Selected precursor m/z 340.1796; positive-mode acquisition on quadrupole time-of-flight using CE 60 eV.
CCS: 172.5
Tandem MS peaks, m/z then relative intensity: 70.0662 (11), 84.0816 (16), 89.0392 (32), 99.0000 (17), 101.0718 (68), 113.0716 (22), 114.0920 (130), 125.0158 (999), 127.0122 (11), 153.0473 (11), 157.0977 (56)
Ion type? [M+H]+. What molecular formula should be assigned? C17H26ClN3O2. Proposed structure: CC(Cc1ccc(Cl)cc1)N(C)C(=O)NCCN1CCOCC1.
